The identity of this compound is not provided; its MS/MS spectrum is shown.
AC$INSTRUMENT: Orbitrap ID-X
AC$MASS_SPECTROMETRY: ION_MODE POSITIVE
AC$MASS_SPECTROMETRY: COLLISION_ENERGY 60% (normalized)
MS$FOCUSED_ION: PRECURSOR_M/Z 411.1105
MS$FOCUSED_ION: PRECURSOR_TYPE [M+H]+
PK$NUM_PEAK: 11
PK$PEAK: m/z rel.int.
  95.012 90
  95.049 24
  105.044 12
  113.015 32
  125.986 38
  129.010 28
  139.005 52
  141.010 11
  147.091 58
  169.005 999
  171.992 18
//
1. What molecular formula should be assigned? C22H19ClN2O4
2. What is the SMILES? c1cc(OC)c(C(=O)Nc2ccc3c(c2)CCCN3C(=O)c2ccco2)cc1Cl
